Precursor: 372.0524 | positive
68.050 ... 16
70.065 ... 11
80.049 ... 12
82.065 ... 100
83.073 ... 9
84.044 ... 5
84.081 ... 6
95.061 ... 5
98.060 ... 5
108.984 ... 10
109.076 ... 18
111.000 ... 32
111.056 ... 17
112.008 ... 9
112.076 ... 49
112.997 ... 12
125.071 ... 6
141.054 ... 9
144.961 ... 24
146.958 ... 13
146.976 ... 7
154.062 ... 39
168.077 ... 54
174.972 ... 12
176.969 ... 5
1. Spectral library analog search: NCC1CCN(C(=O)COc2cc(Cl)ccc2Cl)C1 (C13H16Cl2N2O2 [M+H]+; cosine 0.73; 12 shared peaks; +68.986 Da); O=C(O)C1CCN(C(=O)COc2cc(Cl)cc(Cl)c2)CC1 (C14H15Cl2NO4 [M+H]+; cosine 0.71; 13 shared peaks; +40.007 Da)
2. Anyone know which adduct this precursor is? [M+H]+
3. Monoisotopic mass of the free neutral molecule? 371.0440
4. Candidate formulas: C13H13F4NO5S (+0.2 ppm), C18H14Cl2F3N (-1.1 ppm), C15H15Cl2N3O4 (+3.1 ppm); 152 CHNOPSFCl formulas within 10 ppm
5. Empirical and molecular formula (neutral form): C15H15Cl2N3O4
6. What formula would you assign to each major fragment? 168.077 C7H10N3O2+, 144.961 C6H3Cl2+, 112.076 C6H10NO+, 111.000 C6H4Cl+, 82.065 C5H8N+
7. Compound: 5-{1-[2-(2,4-dichlorophenoxy)acetyl]piperidin-4-yl}-2,3-dihydro-1,3,4-oxadiazol-2-one
8. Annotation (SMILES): O=C(COc1ccc(Cl)cc1Cl)N1CCC(c2n[nH]c(=O)o2)CC1
9. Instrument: Bruker timsTOF Pro 2
10. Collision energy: 60 eV
11. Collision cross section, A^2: 187.6
